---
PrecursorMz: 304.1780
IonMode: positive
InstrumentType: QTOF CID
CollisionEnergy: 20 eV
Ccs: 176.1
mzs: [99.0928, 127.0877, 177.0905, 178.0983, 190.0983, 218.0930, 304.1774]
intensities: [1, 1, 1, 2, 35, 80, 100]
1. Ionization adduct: [M+H]+
2. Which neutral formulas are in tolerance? C10H24F3N5S (+0.9 ppm), C15H21N5O2 (+4.0 ppm), C15H29NOS2 (+5.5 ppm); 16 CHNOPSFCl formulas within 10 ppm
3. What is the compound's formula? C15H21N5O2
4. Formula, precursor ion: C15H22N5O2+
5. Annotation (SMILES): Cc1cc(C)c2c(OCC(=O)N3CCNCC3)nn(C)c2n1
